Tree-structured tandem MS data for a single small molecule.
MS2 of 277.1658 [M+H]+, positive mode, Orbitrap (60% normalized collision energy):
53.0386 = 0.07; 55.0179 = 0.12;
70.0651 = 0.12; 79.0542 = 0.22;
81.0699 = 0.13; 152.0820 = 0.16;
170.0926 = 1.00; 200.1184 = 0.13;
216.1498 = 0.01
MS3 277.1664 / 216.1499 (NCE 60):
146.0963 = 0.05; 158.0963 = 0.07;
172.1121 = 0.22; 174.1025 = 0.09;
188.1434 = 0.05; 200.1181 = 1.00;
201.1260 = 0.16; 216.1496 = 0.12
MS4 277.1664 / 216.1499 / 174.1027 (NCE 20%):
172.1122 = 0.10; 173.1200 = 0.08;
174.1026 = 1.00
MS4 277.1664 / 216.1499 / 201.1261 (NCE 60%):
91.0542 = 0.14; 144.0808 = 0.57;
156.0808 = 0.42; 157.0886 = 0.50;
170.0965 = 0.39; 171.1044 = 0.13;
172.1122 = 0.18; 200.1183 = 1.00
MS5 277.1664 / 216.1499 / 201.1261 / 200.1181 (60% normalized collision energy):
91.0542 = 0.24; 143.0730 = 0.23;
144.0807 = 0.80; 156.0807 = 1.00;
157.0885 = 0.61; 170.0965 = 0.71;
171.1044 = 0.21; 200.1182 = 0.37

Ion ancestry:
C14H21N4O2+, minus CH3NO2 gives C13H18N3+, minus C3H6 gives C10H12N3+
C14H21N4O2+, minus CH3NO2 gives C13H18N3+, minus CH3 gives C12H15N3+, minus H gives C12H14N3+
{"formula": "C14H20N4O2", "smiles": "C(CC#CC)CC(=O)Nc1c(C(N)=O)n[nH]c1C(C)C"}
